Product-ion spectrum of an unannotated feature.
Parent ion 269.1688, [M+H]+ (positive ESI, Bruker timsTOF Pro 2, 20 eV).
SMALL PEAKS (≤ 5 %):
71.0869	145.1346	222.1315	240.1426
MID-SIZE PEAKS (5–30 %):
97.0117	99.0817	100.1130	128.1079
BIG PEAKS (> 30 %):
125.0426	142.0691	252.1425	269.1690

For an [M+H]+ ion, the uncharged species has mass 269.1688 - 1.0073 = 268.1615 Da.
Exam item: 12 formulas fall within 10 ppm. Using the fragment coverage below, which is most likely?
C11H25FN2O2S -2.1 ppm, 30%
C14H24N2OS +2.2 ppm, 95%
C9H19F3N6 -3.0 ppm, 7%
C11H22F2N2O3 +6.2 ppm, 28%
C7H21FN8S +7.9 ppm, 51%
Unlike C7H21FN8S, C14H24N2OS can explain m/z 128.1079, namely as C7H14NO+.
Result: C14H24N2OS explains the most MS/MS signal at +2.2 ppm, RDBE 4.
Top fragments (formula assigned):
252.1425 C14H22NOS+, loss of ammonia (H3N)
142.0691 C7H12NS+, loss of C7H13NO
125.0426 C7H9S+, loss of C7H16N2O
100.1130 C6H14N+, loss of C8H11NOS
99.0817 C6H11O+, loss of C8H14N2S
The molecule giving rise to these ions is CCC(CC)(CN)C(=O)NC(C)Cc1cccs1 (C14H24N2OS).
The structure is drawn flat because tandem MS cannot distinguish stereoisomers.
